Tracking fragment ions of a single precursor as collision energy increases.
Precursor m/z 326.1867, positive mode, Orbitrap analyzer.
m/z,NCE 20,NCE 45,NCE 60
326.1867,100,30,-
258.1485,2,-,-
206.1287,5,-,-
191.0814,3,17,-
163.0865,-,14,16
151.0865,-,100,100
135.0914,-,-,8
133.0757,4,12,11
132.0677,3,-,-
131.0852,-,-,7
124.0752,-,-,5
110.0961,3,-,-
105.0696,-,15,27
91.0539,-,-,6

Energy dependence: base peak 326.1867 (C19H24N3O2+) at low CE -> 151.0865 (C8H11N2O+) at high CE.
{"adduct": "[M+H]+", "formula": "C19H23N3O2", "smiles": "c1nc2c(c(=O)n1CC(=O)NCCCc1ccccc1)CCCC2"}
